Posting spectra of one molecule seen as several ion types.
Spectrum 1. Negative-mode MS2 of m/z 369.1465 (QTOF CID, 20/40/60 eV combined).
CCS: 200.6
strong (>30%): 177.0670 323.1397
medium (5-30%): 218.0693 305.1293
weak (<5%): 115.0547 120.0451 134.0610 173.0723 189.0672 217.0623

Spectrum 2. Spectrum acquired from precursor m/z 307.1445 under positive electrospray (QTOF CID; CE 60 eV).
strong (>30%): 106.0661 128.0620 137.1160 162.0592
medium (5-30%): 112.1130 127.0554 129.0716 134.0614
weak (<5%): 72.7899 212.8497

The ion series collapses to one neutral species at 324.1483 from 369.1465 as [M+HCOO]-; 324.1478 from 307.1445 as [M+H-H2O]+.
formula: C19H20N2O3
fragments: from the [M+HCOO]- precursor, 323.1397 C19H19N2O3-, 305.1293 C19H17N2O2-, 218.0693 C11H10N2O3-, 217.0623 C11H9N2O3-, 177.0670 C9H9N2O2-
smiles: CNC(=O)c1cccc(C(=O)NCC2(O)Cc3ccccc3C2)c1
name: N1-[(2-hydroxy-2,3-dihydro-1H-inden-2-yl)methyl]-N3-methylbenzene-1,3-dicarboxamide
